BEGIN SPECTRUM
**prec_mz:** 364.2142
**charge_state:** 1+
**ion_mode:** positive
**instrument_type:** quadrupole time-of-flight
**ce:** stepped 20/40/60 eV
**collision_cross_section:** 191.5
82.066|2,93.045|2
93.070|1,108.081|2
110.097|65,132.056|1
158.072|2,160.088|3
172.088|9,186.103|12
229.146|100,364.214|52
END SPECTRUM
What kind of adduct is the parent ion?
[M+H]+
What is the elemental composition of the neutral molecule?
C21H25N5O
Which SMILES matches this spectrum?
Cc1ccccc1NC(=O)C(C)N1CCC(c2nnc3ccccn23)CC1
Structure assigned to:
N-(2-methylphenyl)-2-(4-{[1,2,4]triazolo[4,3-a]pyridin-3-yl}piperidin-1-yl)propanamide
